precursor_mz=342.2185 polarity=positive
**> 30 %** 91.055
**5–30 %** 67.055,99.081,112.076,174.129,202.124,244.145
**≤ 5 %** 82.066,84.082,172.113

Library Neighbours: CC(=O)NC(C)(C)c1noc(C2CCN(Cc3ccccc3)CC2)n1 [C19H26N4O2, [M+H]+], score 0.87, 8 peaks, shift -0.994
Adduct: [M+H]+
Candidate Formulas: C18H32NO3P (-2.2 ppm), C20H27N3O2 (+2.6 ppm), C12H31N5O4S (+4.5 ppm), C15H33FNO4P (-5.6 ppm), C16H33ClFNO3 (-6.1 ppm); 29 CHNOPSFCl formulas within 10 ppm
Formula: C20H27N3O2
Precursor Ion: C20H28N3O2+
Fragments: 244.145 C14H18N3O+, 174.129 C12H16N+, 99.081 C6H11O+, 91.055 C7H7+, 67.055 C5H7+
Diagnostic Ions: 91.055 = benzyl/tropylium, 84.082 = tetrahydropyridinium (piperidine type)
Smiles: COC1(c2noc(C3CCN(Cc4ccccc4)CC3)n2)CCCC1
Name: 1-benzyl-4-[3-(1-methoxycyclopentyl)-1,2,4-oxadiazol-5-yl]piperidine
Instrument: Bruker timsTOF Pro 2
Collision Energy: 40 eV
Ccs: 178.8
